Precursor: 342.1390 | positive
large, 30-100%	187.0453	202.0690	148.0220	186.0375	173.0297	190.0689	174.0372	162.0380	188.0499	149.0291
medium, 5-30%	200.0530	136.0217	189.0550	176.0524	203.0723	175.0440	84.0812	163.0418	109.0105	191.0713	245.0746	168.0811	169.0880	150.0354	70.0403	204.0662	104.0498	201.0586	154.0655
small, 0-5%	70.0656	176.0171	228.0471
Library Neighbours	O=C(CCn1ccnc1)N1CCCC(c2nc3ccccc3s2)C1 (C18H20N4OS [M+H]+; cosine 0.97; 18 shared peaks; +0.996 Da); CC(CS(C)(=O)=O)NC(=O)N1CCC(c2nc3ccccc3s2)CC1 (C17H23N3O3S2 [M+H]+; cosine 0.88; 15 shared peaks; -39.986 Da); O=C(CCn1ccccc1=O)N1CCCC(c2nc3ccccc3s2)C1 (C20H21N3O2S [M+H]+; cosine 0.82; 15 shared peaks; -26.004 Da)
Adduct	[M+H]+
Formula	C17H19N5OS
Fragments	202.0690 C12H12NS+; 187.0453 C11H9NS+; 186.0375 C11H8NS+; 173.0297 C10H7NS+; 148.0220 C8H6NS+
Rdbe	11
Smiles	O=C(CCn1cncn1)N1CCCC(c2nc3ccccc3s2)C1
Instrument	Bruker timsTOF Pro 2
Collision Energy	60 eV
Ccs	168.2
